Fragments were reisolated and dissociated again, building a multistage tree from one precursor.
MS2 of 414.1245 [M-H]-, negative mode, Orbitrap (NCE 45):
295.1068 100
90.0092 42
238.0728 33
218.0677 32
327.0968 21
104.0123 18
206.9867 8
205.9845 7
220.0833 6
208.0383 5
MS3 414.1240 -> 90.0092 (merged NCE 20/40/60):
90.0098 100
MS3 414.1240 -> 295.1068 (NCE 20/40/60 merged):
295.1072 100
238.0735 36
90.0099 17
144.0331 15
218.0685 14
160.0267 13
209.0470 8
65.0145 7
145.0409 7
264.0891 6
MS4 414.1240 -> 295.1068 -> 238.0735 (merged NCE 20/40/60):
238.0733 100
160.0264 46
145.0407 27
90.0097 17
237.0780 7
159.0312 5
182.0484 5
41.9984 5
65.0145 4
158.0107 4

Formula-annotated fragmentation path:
C19H20N5O4S- -(C15H20N2O4S)-> C4N3-
Q: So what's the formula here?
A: C19H21N5O4S
Q: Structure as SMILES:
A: N#Cc1c(N2CCOCC2)n[nH]c1NC(=O)c1ccc(S(=O)(=O)CC2CC2)cc1
